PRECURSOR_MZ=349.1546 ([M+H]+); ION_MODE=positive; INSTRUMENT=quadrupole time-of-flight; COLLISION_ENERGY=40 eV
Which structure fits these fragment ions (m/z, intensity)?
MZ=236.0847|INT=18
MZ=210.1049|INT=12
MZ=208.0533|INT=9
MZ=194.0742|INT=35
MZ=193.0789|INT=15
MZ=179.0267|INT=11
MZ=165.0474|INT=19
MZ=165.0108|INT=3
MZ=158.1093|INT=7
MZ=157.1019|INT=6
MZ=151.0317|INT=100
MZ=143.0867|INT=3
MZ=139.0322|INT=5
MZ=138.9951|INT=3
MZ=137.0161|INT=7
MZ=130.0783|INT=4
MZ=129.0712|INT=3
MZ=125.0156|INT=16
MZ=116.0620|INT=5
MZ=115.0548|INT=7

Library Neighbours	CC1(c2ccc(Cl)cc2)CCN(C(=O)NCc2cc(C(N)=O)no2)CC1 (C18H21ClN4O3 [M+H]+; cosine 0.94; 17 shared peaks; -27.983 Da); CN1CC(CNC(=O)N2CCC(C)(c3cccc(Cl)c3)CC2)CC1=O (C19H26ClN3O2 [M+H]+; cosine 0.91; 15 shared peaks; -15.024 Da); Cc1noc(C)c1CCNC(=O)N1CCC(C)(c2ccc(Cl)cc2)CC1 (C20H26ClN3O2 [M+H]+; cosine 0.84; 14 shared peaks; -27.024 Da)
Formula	C16H21ClN6O
Fragments	236.0847 C13H15ClNO+, 210.1049 C12H17ClN+, 208.0533 C11H11ClNO+, 194.0742 C11H13ClN+, 193.0789 C12H14Cl+, 165.0474 C10H10Cl+, 151.0317 C9H8Cl+, 125.0156 C7H6Cl+
Name	4-(4-chlorophenyl)-4-methyl-N-[(2-methyl-2H-1,2,3,4-tetrazol-5-yl)methyl]piperidine-1-carboxamide
Smiles	Cn1nnc(CNC(=O)N2CCC(C)(c3ccc(Cl)cc3)CC2)n1
